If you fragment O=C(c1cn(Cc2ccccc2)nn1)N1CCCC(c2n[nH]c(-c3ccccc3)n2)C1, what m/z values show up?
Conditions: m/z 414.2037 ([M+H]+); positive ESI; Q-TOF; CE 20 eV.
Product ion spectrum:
> 30 %: 386.1983, 414.2044 [C23H24N7O+] | 5–30 %: 91.0547 [C7H7+], 160.0763, 227.1299 [C13H15N4+], 229.1456 [C13H17N4+] | ≤ 5 %: 158.0603, 172.1130, 279.1245, 295.1434, 358.2037
